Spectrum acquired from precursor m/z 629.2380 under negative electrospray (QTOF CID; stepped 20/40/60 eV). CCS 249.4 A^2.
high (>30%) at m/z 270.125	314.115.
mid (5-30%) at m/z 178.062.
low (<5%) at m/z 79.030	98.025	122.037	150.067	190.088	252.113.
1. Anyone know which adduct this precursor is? [2M-H]-
2. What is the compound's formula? C16H17N3O4
3. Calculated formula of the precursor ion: C32H33N6O8-
4. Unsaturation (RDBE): 10
5. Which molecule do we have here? 5-[(3-hydroxy-4-phenylbutan-2-yl)carbamoyl]pyrazine-2-carboxylic acid
6. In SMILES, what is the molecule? CC(NC(=O)c1cnc(C(=O)O)cn1)C(O)Cc1ccccc1
